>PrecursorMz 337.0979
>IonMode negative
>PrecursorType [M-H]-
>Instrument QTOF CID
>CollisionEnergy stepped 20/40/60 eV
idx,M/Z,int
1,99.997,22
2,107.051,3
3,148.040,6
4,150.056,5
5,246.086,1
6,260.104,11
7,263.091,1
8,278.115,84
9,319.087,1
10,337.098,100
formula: C14H18N4O4S
name: 1-[(2,4-dimethoxyphenyl)methyl]-1-(2-hydroxyethyl)-3-(1,3,4-thiadiazol-2-yl)urea
smiles: n1csc(NC(=O)N(CCO)Cc2ccc(OC)cc2OC)n1
